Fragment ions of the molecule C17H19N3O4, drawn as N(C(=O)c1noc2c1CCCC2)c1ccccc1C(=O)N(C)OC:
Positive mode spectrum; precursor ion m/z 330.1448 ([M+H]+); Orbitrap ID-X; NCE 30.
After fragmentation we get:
55.0178 4
146.0236 9
148.0392 6
197.0707 3
213.1023 3
223.0868 3
224.0706 2
241.0971 2
251.0815 2
269.0919 100
